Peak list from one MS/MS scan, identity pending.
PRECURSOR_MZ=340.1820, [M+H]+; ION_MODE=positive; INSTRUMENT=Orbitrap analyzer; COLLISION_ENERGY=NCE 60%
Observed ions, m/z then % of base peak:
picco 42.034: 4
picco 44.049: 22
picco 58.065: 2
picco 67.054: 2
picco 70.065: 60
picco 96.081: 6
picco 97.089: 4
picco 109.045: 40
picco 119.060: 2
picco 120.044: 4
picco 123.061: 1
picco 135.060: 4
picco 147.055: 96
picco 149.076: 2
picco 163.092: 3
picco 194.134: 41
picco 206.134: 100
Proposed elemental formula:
C20H22FN3O
Which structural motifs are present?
phenol; tertiary amine; benzene ring; piperidine; imidazole; aryl fluoride
Which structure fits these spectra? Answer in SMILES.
Oc1ccc2nc(CN3CCC(Cc4ccccc4F)CC3)[nH]c2c1
